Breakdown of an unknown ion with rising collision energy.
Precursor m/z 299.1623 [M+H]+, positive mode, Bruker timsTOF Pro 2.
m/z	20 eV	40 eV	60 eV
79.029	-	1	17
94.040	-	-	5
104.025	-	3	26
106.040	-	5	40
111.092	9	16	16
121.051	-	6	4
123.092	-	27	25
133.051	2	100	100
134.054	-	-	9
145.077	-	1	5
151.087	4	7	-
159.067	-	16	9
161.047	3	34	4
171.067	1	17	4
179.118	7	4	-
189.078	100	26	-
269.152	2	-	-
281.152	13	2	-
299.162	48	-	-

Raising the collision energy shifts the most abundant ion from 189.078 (C9H9N4O+) to 133.051 (C6H5N4+).
- Main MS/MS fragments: 281.152 C15H17N6+; 189.078 C9H9N4O+; 171.067 C9H7N4+; 161.047 C7H5N4O+; 159.067 C8H7N4+; 133.051 C6H5N4+; 123.092 C7H11N2+; 111.092 C6H11N2+
- What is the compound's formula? C15H18N6O
- Best-matching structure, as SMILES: Cc1nn(C)c(C)c1C1OCCC1Nc1nccc(C#N)n1
